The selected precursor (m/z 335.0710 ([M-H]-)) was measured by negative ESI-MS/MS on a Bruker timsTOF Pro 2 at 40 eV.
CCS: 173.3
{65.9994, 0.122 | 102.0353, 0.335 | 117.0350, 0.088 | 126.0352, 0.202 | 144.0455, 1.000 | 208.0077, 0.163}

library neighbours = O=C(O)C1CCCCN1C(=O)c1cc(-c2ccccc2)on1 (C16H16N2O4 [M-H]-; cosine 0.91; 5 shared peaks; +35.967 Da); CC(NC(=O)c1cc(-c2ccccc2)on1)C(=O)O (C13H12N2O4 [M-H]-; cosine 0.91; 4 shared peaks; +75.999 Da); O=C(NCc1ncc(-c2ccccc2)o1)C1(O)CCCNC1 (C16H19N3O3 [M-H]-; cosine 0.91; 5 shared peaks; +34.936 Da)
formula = C15H16N2O5S
fragments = 208.0077 C9H6NO3S-; 144.0455 C9H6NO-; 126.0352 C9H4N-; 65.9994 C3NO-
smiles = O=C(O)C1CCCCN1S(=O)(=O)c1ccccc1-c1ccno1
name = 1-[2-(1,2-oxazol-5-yl)benzenesulfonyl]piperidine-2-carboxylic acid
